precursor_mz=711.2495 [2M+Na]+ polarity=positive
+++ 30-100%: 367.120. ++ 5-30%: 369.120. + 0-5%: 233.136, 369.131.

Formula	C17H20N4O2S
Instrument	Bruker timsTOF Pro 2
Collision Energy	stepped 20/40/60 eV
Ccs	268.4
